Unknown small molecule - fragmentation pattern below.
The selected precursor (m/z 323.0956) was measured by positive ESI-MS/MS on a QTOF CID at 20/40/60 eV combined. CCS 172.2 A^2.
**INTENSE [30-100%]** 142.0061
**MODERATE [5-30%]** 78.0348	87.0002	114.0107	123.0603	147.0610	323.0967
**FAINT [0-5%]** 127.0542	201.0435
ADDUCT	[M+H]+
PRECURSOR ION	C16H17ClFN2O2+
FRAGMENTS	147.0610 C10H8F+; 123.0603 C8H8F+; 114.0107 C5H5ClN+
FORMULA	C16H16ClFN2O2
RDBE	9
SMILES	Cn1cc(Cl)cc1C(=O)N1CC(O)CC1c1ccc(F)cc1
